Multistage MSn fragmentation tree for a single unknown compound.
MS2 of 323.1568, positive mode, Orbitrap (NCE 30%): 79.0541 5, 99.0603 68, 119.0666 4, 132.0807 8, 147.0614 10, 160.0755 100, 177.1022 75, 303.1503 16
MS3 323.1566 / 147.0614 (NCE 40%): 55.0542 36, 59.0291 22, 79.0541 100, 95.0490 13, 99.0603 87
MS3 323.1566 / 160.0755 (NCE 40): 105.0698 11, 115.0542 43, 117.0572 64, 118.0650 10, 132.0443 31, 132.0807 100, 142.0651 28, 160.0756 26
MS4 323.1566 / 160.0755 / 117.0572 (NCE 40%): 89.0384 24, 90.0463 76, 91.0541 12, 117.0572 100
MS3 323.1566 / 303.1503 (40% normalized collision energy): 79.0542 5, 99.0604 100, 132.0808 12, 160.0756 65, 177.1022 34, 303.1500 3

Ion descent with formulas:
C17H21F2N2O2+, minus C10H12N2O gives C7H9F2O+
C17H21F2N2O2+, minus C7H11F2NO gives C10H10NO+, minus C2H3O gives C8H7N+
C17H21F2N2O2+, minus FH gives C17H20FN2O2+
{"adduct": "[M+H]+", "formula": "C17H20F2N2O2", "smiles": "NC(=O)C1Cc2ccccc2N(C(=O)C2CCCC(F)(F)C2)C1"}
